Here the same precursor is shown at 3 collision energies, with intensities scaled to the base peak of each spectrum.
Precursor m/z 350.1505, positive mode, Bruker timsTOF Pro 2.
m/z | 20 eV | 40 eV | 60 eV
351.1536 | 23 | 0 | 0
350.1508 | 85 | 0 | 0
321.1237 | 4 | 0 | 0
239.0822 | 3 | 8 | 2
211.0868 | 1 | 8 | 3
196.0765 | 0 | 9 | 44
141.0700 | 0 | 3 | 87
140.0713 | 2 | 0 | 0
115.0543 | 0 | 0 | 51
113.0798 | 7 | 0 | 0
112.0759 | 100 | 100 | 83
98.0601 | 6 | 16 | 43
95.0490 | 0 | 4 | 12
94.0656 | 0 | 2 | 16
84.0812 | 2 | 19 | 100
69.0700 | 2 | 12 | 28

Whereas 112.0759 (C6H10NO+) is the most intense fragment under gentle conditions, 84.0812 (C5H10N+) prevails under harsh ones.
Q: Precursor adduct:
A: [M+H]+
Q: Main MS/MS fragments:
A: 196.0765 C13H10NO+; 141.0700 C11H9+; 112.0759 C6H10NO+; 98.0601 C5H8NO+; 95.0490 C6H7O+; 94.0656 C6H8N+; 84.0812 C5H10N+; 69.0700 C5H9+
Q: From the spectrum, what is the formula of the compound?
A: C20H19N3O3
Q: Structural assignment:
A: CC1(c2nc(-c3cccc(Oc4ccccc4)c3)no2)CCC(=O)NC1
